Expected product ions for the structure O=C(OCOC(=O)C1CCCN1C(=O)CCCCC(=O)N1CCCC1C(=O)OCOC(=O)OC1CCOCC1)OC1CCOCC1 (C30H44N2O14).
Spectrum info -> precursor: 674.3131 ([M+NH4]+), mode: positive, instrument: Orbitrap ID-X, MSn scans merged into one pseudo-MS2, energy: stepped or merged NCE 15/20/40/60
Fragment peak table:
tall:
70.0649 [C4H8N+]
medium:
180.1022 [C10H14NO2+] / 198.1128 [C10H16NO3+] / 250.1341 / 251.1376 / 266.1655 / 267.1689 / 384.1671 [C18H26NO8+]
short:
57.0697 [C4H9+] / 67.0540 [C5H7+] / 85.0646 [C5H9O+] / 116.0704 [C5H10NO2+] / 226.1080 [C11H16NO4+]
